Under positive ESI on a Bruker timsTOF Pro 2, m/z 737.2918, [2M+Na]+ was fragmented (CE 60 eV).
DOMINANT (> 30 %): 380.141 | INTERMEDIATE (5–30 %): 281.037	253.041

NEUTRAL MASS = 357.1511
PRECURSOR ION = C38H46N6NaO4S2+
FRAGMENTS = 253.041 C12H10N2NaOS+
FORMULA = C19H23N3O2S
RDBE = 10
GROUPS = amide; benzene ring; piperidine; thiazole
SMILES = CC(NC(=O)c1ncsc1-c1ccccc1)C(=O)N1CCCCC1C
NAME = N-[1-(2-methylpiperidin-1-yl)-1-oxopropan-2-yl]-5-phenyl-1,3-thiazole-4-carboxamide
